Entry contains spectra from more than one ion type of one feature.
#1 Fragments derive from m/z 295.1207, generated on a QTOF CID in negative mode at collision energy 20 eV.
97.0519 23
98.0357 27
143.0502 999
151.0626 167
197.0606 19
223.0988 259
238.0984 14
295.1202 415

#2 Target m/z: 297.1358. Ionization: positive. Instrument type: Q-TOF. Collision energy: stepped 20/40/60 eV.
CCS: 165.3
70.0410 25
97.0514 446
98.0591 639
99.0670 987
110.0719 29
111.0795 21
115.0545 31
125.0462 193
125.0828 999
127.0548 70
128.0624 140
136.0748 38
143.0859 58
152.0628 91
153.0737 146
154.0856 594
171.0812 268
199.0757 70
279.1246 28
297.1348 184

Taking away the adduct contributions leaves 296.1280 from 295.1207 as [M-H]-; 296.1285 from 297.1358 as [M+H]+.
formula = C16H16N4O2
fragments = from the [M+H]+ precursor, 171.0812 C12H11O+, 125.0828 C5H9N4+, 125.0462 C4H5N4O+, 99.0670 C3H7N4+, 97.0514 C3H5N4+
name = N-(1-methyl-1H-1,2,4-triazol-5-yl)-2-(naphthalen-1-yloxy)propanamide
smiles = n1cnc(NC(=O)C(C)Oc2cccc3ccccc23)n1C
